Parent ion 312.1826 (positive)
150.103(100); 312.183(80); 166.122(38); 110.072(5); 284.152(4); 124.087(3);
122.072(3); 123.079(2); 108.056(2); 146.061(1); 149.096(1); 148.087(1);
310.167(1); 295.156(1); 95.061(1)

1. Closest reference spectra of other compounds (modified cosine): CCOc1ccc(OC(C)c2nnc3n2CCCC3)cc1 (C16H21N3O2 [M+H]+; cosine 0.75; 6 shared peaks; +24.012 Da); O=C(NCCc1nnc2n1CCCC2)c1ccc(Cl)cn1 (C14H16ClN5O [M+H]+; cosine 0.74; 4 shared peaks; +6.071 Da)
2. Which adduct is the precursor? [M+H]+
3. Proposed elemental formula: C17H21N5O
4. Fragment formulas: 284.152 C15H18N5O+; 150.103 C8H12N3+; 124.087 C6H10N3+; 122.072 C6H8N3+; 110.072 C5H8N3+
5. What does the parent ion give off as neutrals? C2H4 (ethylene) to 284.152
6. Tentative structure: COc1cc(CNC2CCN(c3cnn(C)c3)C2)ccc1C#N
7. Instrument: Bruker timsTOF Pro 2
8. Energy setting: 20 eV
9. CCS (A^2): 171.5
